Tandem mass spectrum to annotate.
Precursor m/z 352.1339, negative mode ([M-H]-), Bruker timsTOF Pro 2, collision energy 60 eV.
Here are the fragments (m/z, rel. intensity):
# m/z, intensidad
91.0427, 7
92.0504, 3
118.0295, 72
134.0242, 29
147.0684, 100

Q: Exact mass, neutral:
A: 353.1409
Q: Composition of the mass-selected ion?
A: C16H22N3O4S-
Q: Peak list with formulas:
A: 118.0295 C7H4NO-, 91.0427 C6H5N-
Q: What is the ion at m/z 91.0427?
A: C6H5N-
Q: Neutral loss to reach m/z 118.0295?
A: C9H18N2O3S
Q: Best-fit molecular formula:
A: C16H23N3O4S
Q: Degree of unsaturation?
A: 7
Q: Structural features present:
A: amide, lactam, sulfonamide, benzene ring, piperazine
Q: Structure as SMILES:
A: CCC(=O)Nc1ccc(S(=O)(=O)N2CCN(C)C(=O)C2(C)C)cc1
